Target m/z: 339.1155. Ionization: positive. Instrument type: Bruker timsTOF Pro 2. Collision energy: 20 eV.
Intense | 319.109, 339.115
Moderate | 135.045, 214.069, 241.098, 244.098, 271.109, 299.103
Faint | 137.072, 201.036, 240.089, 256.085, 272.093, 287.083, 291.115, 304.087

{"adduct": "[M+H]+", "formula": "C16H16F2N2O4", "smiles": "COc1ccc(N(C)C(=O)c2ccc(OC)c(OC(F)F)c2)cn1"}
